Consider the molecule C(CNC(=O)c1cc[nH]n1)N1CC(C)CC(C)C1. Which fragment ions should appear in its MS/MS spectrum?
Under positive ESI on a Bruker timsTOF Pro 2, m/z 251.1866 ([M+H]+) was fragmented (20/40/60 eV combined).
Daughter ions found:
small: 114.129	140.144
large: 94.041	95.025	138.067	251.187
CCS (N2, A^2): 159.0
